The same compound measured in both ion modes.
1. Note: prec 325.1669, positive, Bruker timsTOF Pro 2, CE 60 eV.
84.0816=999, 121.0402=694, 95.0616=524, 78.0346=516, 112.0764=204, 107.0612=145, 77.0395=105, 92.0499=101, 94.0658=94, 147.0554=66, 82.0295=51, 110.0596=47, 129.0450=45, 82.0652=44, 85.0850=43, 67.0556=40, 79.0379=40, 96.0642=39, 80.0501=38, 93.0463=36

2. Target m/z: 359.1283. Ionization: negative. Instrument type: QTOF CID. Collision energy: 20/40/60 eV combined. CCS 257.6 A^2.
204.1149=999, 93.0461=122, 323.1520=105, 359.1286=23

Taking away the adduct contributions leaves 324.1596 from 325.1669 as [M+H]+, 324.1589 from 359.1283 as [M+Cl]-.
Formula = C18H20N4O2
Fragments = from the [M+Cl]- precursor, 323.1520 C18H19N4O2-, 204.1149 C11H14N3O-, 93.0461 C5H5N2-
Smiles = O=C(Nc1ccccc1)N1CCCC(C(=O)Nc2cccnc2)C1
Name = N1-phenyl-N3-(pyridin-3-yl)piperidine-1,3-dicarboxamide
